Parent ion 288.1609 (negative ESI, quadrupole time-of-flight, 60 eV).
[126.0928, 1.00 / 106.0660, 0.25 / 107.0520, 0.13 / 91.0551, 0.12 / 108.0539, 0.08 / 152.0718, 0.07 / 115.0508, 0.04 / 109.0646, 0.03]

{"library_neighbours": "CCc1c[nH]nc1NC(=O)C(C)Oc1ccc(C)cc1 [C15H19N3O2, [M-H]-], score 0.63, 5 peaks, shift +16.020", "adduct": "[M-H]-", "neutral_mass": "289.1678", "candidate_formulas": "C17H23NO3 (+1.3 ppm), C10H20FN7O2 (+6.7 ppm), C15H22F3NO (+9.8 ppm); 11 CHNOPSFCl formulas within 10 ppm", "formula": "C17H23NO3", "fragments": "152.0718 C8H10NO2-, 126.0928 C7H12NO-, 107.0520 C7H7O-, 106.0660 C7H8N-, 91.0551 C7H7-", "groups": "carboxylic acid; amide; benzene ring", "smiles": "C1CCC(C(=O)NC(C)c2ccccc2C)CC1C(=O)O"}
